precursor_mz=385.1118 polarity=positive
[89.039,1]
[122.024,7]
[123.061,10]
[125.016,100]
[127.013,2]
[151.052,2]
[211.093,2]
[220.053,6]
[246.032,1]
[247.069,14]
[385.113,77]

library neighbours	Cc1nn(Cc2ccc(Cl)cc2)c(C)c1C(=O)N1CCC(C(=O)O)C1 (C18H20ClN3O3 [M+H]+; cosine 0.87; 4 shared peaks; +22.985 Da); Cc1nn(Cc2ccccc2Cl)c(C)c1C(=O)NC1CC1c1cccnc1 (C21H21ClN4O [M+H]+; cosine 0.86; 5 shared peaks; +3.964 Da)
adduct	[M+H]+
neutral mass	384.1041
candidate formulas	C21H18ClFN2O2 (+1.1 ppm), C16H18F2N4O3S (-5.8 ppm), C25H12N4O (+8.9 ppm); 166 CHNOPSFCl formulas within 10 ppm
formula	C21H18ClFN2O2
smiles	Cc1cc(CNC(=O)c2ccc(=O)n(Cc3ccccc3Cl)c2)ccc1F
instrument	Bruker timsTOF Pro 2
collision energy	20 eV
ccs	195.2
